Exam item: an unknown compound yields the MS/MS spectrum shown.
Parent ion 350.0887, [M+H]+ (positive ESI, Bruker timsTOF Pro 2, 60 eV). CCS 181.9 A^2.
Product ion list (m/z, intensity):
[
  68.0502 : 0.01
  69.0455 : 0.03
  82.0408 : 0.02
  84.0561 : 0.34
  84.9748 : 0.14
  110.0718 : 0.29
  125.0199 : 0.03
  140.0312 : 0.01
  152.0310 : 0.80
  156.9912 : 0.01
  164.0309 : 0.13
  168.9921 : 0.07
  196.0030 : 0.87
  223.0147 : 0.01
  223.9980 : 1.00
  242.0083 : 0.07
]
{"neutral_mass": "349.0809", "fragments": "223.9980 C10H4F2NOS+; 196.0030 C9H4F2NS+; 84.0561 C3H6N3+", "formula": "C15H13F2N5OS", "groups": "amide; benzene ring; thiazole; aryl fluoride", "smiles": "CC(NC(=O)c1csc(-c2c(F)cccc2F)n1)c1nncn1C"}
